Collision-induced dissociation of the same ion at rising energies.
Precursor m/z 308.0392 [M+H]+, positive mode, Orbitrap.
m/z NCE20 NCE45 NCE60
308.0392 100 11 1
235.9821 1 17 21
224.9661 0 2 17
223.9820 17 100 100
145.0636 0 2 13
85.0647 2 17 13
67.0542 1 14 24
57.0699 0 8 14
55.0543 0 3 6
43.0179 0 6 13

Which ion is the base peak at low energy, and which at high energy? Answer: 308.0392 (C13H15BrN3O+) and 223.9820 (C8H7BrN3+), respectively.
{"fragments": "235.9821 C9H7BrN3+; 223.9820 C8H7BrN3+; 145.0636 C8H7N3+; 85.0647 C5H9O+; 67.0542 C5H7+; 57.0699 C4H9+; 43.0179 C2H3O+", "formula": "C13H14BrN3O", "smiles": "Brc1ccc2nc(NCC3CCCO3)ncc2c1"}
